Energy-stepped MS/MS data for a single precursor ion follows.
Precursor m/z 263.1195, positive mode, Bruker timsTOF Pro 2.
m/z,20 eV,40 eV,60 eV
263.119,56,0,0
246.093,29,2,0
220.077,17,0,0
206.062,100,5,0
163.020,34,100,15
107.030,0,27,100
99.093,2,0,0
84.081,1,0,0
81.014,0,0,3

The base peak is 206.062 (C11H9FNO2+) when the collision energy is low and 107.030 (C7H4F+) when it is high.
{"adduct": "[M+H]+", "formula": "C14H15FN2O2", "smiles": "CC1CN(C(=O)c2cc3cc(F)ccc3o2)CCN1"}
